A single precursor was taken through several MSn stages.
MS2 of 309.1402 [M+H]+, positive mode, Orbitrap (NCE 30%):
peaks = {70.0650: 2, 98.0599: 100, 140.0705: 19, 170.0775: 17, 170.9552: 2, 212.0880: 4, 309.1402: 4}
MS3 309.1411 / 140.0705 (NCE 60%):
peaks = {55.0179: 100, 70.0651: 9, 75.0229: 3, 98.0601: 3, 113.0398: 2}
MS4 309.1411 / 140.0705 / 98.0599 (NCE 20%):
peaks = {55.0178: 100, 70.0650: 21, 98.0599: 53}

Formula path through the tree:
C16H19F2N2O2+, minus C9H9F2N gives C7H10NO2+, minus C2H2O gives C5H8NO+
- Suggest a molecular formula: C16H18F2N2O2
- Give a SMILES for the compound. O=C1CCCC(CC(=O)N2CCCc3cc(F)c(F)cc32)N1
